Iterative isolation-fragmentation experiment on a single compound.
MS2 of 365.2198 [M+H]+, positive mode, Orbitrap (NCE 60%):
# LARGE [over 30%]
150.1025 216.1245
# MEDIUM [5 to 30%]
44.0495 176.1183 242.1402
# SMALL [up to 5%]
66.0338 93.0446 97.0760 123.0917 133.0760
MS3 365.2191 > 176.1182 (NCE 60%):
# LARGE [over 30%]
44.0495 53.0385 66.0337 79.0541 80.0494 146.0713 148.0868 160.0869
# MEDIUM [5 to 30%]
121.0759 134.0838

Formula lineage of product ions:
C19H25N8+ -(C9H11N5)-> C10H14N3+
Molecular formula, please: C19H24N8
Which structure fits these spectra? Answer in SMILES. Cc1cc(C)n(-c2cc(N3CCN(c4ncnc(C)c4C)CC3)ncn2)n1
Common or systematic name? 4-(3,5-dimethyl-1H-pyrazol-1-yl)-6-[4-(5,6-dimethylpyrimidin-4-yl)piperazin-1-yl]pyrimidine
